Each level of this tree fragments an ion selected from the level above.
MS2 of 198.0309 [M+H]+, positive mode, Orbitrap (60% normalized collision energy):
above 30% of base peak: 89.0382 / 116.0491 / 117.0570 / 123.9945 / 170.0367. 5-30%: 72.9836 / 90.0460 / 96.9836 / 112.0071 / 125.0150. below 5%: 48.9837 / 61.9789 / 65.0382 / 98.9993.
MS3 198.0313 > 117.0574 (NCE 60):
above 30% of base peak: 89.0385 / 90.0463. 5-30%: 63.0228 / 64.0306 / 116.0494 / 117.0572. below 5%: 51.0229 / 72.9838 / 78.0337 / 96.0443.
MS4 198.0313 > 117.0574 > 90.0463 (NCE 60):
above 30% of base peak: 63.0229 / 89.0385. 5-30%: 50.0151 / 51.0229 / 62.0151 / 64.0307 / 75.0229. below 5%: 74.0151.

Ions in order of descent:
C9H9ClNO2+ -(CH2ClO2)-> C8H7N+ -(CHN)-> C7H6+
Predicted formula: C9H8ClNO2. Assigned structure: O=C(O)c1cc(C2CC2)c(Cl)cn1.
